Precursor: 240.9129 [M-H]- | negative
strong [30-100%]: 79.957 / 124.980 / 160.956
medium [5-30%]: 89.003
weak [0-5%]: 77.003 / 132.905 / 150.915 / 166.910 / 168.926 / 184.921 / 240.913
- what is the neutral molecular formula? C6H4Cl2O4S
- Identify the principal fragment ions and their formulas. 160.956 C6H3Cl2O-; 124.980 C6H2ClO-; 89.003 C6HO-; 79.957 O3S-
- Is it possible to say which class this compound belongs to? Benzene and substituted derivatives / Benzenesulfonic acids and derivatives
- Structure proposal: O=S(=O)(O)c1cc(Cl)cc(Cl)c1O
- Instrument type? Orbitrap ID-X
- Which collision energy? 60% (normalized)
